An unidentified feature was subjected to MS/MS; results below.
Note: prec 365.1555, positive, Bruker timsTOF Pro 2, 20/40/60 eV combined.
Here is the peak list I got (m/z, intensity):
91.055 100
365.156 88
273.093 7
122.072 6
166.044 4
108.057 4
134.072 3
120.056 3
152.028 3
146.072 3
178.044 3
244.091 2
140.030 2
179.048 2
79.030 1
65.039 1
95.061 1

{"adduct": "[M+H]+", "neutral_mass": "364.1470", "formula": "C19H20N6S", "rdbe": "13", "groups": "aniline nitrogen, thioether, benzene ring, piperazine", "smiles": "c1cccc(CSc2cncc(N3CCN(c4cnccn4)CC3)n2)c1", "name": "2-(benzylsulfanyl)-6-[4-(pyrazin-2-yl)piperazin-1-yl]pyrazine"}
